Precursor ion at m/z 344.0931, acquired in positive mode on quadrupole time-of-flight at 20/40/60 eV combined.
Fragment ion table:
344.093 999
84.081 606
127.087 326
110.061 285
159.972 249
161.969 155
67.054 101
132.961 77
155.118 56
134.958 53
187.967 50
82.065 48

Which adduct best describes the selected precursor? [M+H]+
Determine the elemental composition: C15H19Cl2N3O2
Substructures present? amide; tertiary amine; benzene ring; piperidine; aryl chloride
Proposed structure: CN(C)C1CCN(C(=O)C(=O)Nc2ccc(Cl)cc2Cl)CC1
